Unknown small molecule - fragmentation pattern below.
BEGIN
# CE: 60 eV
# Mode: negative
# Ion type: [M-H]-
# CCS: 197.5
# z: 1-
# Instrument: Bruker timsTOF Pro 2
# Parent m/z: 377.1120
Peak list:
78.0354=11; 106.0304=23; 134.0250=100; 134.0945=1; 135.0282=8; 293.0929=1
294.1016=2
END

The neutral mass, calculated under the [M-H]- assumption, is 377.1120 + 1.0073 = 378.1193 Da.
Candidates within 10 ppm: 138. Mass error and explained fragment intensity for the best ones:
C14H23N2O8P +0.2 ppm, 100%
C19H17F3N2O3 +0.4 ppm, 100%
C17H14N8O3 +1.0 ppm, 100%
C13H19FN4O8 +1.5 ppm, 100%
C19H17F3N2O3 or C17H14N8O3? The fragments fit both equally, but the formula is C19H17F3N2O3 (+0.4 ppm, RDBE 11).
Fragment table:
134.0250 C7H4NO2-, loss of C12H12F3NO
106.0304 C6H4NO-, loss of C13H12F3NO2
78.0354 C5H4N-, loss of C14H12F3NO3
Fragment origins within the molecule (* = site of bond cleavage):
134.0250 *Oc1ccc(NC(*)=O)cc1
106.0304 *Nc1ccc(O*)cc1
The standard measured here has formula C19H17F3N2O3 and structure N(C(=O)c1cccc(N2CCCC2=O)c1)c1ccc(OCC(F)(F)F)cc1.
